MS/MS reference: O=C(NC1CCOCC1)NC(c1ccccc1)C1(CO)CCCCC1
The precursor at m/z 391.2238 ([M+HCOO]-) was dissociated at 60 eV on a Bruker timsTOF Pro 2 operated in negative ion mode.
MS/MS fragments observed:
109.068:7
110.095:12
111.081:100 C7H11O-
131.038:2 C8H5NO-
171.116:35 C13H15-
196.111:4
